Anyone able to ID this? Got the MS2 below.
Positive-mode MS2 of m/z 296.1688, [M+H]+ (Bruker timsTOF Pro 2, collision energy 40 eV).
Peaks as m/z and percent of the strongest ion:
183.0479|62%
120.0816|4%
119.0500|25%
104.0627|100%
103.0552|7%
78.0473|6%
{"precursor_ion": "C16H26NO2S+", "formula": "C16H25NO2S", "rdbe": "5", "groups": "sulfone; secondary amine; benzene ring", "smiles": "C1(C(CC)NCc2cccc(CS(C)(=O)=O)c2)CCC1"}
